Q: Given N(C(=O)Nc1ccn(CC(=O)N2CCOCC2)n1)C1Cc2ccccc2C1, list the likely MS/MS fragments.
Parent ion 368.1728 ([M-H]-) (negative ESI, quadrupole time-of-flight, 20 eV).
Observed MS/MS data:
m/z (Th),height,Annotation
94.030,0.15,C5H4NO-
94.042,0.06,C4H4N3-
112.040,0.02,C5H6NO2-
122.035,0.14,C5H4N3O-
140.045,0.07,
151.087,0.04,
209.104,1.00,C9H13N4O2-
252.112,0.10,C10H14N5O3-
368.173,0.58,C19H22N5O3-
